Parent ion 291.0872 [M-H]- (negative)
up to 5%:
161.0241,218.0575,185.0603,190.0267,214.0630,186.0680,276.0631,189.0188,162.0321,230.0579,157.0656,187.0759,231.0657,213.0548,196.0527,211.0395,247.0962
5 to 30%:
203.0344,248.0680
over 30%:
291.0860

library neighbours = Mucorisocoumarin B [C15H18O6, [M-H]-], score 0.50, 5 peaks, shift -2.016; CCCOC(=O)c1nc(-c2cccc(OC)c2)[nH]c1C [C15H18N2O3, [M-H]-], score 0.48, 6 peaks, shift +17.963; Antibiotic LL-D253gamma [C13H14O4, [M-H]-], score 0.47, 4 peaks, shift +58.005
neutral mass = 292.0947
candidate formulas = C15H16O6 (-0.7 ppm), C6H18F2N6OS2 (-2.3 ppm), C8H16N6O4S (-3.1 ppm); 24 CHNOPSFCl formulas within 5 ppm
formula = C15H16O6
class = Organoheterocyclic compounds > Benzopyrans > 2-benzopyrans
np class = Shikimates and Phenylpropanoids; Coumarins
smiles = OC1C=C2c3cc(OC)cc(O)c3C(=O)OC2(C)CC1O
name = Altenuene
main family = Pleosporaceae
instrument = Orbitrap ID-X
collision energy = NCE 20/45/60 merged
